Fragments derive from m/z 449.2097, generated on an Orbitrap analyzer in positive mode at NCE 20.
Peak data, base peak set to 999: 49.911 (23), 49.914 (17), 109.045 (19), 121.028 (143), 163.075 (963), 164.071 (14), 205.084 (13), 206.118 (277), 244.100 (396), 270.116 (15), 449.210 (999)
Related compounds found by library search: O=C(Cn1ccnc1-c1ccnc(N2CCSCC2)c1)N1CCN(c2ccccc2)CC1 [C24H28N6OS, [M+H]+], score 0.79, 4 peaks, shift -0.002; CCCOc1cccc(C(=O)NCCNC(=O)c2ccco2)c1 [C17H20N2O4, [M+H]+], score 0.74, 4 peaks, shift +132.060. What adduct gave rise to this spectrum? [M+H]+. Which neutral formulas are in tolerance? C24H25FN6O2 (+0.3 ppm), C20H36ClF3O3S (-0.3 ppm), C16H35ClFN4O5P (+1.5 ppm), C14H32ClF2N8O2P (-4.1 ppm), C18H27F3N6O4 (-4.8 ppm); 92 CHNOPSFCl formulas within 5 ppm. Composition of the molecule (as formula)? C24H25FN6O2. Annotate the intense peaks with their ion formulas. 244.100 C12H11FN5+; 206.118 C12H16NO2+; 163.075 C10H11O2+; 121.028 C7H5O2+. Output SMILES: CC(C)Oc1ccc(C(=O)NCCn2ncc3c(NCc4ccc(F)cc4)ncnc32)cc1.
